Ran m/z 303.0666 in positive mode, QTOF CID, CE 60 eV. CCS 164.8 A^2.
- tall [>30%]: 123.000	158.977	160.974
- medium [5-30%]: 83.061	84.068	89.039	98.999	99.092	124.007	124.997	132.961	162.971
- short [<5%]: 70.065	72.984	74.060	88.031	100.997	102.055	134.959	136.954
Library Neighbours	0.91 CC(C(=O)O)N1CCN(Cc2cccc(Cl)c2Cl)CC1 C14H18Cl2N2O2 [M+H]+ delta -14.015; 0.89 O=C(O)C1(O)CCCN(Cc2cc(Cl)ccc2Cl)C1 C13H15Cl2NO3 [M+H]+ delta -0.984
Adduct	[M+H]+
Neutral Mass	302.0589
Candidate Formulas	C13H16Cl2N2O2 (+1.5 ppm), C12H10N6O2S (+2.4 ppm), C9H14ClF3N4S (+4.4 ppm), C11H12ClF5N2 (-5.3 ppm); 67 CHNOPSFCl formulas within 10 ppm
Formula	C13H16Cl2N2O2
Fragments	158.977 C7H5Cl2+, 124.007 C7H5Cl+, 123.000 C7H4Cl+
Smiles	c1(CN2CCN(CC(=O)O)CC2)cccc(Cl)c1Cl
Name	2-{4-[(2,3-dichlorophenyl)methyl]piperazin-1-yl}acetic acid
